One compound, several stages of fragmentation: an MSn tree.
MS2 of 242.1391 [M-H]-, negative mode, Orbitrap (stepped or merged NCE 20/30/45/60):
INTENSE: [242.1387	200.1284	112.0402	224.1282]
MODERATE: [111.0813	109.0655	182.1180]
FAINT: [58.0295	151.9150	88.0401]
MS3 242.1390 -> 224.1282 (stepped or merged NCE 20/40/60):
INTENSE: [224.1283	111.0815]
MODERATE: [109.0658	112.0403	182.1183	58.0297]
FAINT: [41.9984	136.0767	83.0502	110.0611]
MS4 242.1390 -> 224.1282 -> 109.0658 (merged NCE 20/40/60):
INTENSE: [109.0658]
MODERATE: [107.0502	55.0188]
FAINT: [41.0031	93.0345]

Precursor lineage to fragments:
C12H20NO4- -(H2O)-> C12H18NO3- -(C5H9NO2)-> C7H9O-
Proposed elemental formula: C12H21NO4
Likely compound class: Lipids and lipid-like molecules > Fatty Acyls > Fatty acids and conjugates
Report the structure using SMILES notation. CC(=O)NC(C)C(=O)CCCCC(C)C(=O)O
